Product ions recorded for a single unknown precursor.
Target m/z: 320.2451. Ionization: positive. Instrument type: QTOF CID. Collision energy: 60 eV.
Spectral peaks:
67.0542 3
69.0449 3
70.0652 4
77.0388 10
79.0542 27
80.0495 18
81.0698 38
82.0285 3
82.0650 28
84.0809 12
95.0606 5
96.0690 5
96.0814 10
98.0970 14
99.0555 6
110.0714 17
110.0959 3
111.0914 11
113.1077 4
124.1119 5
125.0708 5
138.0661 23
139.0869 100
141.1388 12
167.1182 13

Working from [M+H]+: M = 320.2451 - 1.0073 = 319.2378 Da.
Formula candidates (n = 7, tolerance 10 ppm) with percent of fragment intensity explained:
C14H30FN5O2 -1.7 ppm, 42%
C17H29N5O +1.9 ppm, 100%
C15H34N3O2P -3.3 ppm, 42%
C14H33N5OS -8.6 ppm, 42%
Taking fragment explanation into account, C17H29N5O ranks highest (+1.9 ppm; RDBE 6).
Peak-by-peak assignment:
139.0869 C7H11N2O+, loss of C10H19N3
138.0661 C6H8N3O+, loss of C11H22N2
110.0714 C5H8N3+, loss of C12H22N2O
82.0650 C5H8N+, loss of C12H22N4O
81.0698 C6H9+, loss of C11H21N5O
80.0495 C5H6N+, loss of C12H24N4O
79.0542 C6H7+, loss of C11H23N5O
Compound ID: (1R)-N-[3,5-dimethyl-1-(propan-2-yl)-1H-pyrazol-4-yl]-3-methyl-3,9-diazabicyclo[4.2.1]nonane-9-carboxamide; molecular formula C17H29N5O; SMILES Cc1nn(C(C)C)c(C)c1NC(=O)N1C2CCC1CN(C)CC2
